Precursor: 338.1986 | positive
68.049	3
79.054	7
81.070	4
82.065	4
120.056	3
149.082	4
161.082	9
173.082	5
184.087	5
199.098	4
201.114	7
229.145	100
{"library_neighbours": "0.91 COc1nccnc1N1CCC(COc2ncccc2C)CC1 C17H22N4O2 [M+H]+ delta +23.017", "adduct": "[M+H]+", "formula": "C19H23N5O", "rdbe": "11", "groups": "pyridine; piperidine; pyrazole", "smiles": "Cc1cc2c(N3CCC(COc4ccncc4C)CC3)nccn2n1", "instrument": "Orbitrap ID-X, MSn scans merged into one pseudo-MS2", "collision_energy": "merged NCE 15/20/40/60"}
